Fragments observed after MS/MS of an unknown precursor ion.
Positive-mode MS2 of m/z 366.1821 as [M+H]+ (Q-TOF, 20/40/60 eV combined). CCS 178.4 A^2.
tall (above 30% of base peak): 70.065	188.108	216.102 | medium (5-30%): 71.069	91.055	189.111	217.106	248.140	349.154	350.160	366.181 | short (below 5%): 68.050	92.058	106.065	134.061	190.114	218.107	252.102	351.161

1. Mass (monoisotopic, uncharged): 365.1739
2. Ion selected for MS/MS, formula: C21H24N3O3+
3. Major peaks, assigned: 349.154 C21H21N2O3+, 216.102 C13H14NO2+, 188.108 C12H14NO+, 91.055 C7H7+, 70.065 C4H8N+
4. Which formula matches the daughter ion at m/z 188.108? C12H14NO+
5. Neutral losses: H3N (ammonia) to 349.154
6. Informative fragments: 91.055 = benzyl/tropylium, 70.065 = pyrrolinium (proline/pyrrolidine immonium)
7. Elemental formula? C21H23N3O3
8. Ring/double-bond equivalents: 12
9. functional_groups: amide, benzene ring, pyrrolidine
10. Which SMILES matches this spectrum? c1ccccc1CC(=O)N1CCCC1C(=O)NCc1ccc(C(N)=O)cc1
